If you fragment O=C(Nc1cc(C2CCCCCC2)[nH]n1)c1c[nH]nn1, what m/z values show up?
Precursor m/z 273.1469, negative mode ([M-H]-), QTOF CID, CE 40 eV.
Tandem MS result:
121.0276 4
147.0434 4 C5H3N6-
163.1242 2 C10H15N2-
178.1348 3 C10H16N3-
188.1194 10 C11H14N3-
190.1354 32 C11H16N3-
202.1355 5
203.1307 7
204.1146 100 C11H14N3O-
273.1479 2 C13H17N6O-
Ion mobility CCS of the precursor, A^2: 172.3
